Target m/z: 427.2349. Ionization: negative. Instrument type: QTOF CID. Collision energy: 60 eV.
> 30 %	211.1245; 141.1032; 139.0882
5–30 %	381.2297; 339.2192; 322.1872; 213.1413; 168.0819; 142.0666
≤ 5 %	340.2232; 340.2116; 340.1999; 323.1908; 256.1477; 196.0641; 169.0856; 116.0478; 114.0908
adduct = [M+HCOO]-
formula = C22H30N4O2
smiles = CC(=O)NC1CCCN(C(=O)CN2CCC(c3c[nH]c4ccccc34)CC2)C1
